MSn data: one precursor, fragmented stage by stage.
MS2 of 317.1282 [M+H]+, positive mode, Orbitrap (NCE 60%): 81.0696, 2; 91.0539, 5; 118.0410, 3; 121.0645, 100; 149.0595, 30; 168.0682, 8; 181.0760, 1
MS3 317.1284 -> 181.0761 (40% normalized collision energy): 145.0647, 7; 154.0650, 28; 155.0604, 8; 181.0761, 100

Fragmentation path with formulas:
C20H17N2O2+ -(C8H8O2)-> C12H9N2+
1. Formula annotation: C20H16N2O2
2. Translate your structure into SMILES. CC(=O)Oc1ccc(Cn2cnc3cc4ccccc4cc32)cc1
